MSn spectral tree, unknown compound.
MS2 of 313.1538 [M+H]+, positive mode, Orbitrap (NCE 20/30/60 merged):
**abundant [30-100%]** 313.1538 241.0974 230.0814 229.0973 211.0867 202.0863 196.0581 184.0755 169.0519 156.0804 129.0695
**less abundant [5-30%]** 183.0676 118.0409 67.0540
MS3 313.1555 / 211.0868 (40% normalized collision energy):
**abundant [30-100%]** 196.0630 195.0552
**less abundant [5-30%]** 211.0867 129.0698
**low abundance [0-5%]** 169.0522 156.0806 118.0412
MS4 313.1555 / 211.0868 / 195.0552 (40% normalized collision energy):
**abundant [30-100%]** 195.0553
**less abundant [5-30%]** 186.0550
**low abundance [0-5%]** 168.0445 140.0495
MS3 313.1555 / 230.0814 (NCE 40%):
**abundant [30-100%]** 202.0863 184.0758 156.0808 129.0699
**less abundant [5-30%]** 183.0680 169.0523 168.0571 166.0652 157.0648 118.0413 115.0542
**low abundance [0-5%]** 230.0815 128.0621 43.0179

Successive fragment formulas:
C18H21N2O3+, minus C5H10O2 gives C13H11N2O+, minus CH4 gives C12H7N2O+
Question: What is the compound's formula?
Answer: C18H20N2O3
Question: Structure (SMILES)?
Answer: COc1ccccc1-c1ccc(C(=O)NC2CCOCC2)nc1
